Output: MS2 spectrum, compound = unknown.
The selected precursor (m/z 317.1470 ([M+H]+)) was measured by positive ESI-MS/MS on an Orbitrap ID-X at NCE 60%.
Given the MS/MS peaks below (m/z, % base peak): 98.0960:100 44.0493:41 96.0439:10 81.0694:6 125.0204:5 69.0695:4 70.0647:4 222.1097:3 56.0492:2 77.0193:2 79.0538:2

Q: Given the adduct [M+H]+, what is the neutral mass? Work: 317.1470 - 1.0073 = 316.1397 Da.
Taking C15H19F3N2O2 from the 22 candidates at 5 ppm (-0.4 ppm error, RDBE 6).
Fragments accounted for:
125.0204 C4H4F3O+, loss of C11H16N2O
98.0960 C6H12N+, loss of C9H8F3NO2
96.0439 C5H6NO+, loss of C10H14F3NO
81.0694 C6H9+, loss of C9H11F3N2O2
70.0647 C4H8N+, loss of C11H12F3NO2
69.0695 C5H9+, loss of C10H11F3N2O2
44.0493 C2H6N+, loss of C13H14F3NO2
What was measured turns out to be O=C(CCC(F)(F)F)N1CCCC(COc2ccncc2)C1, i.e. C15H19F3N2O2.
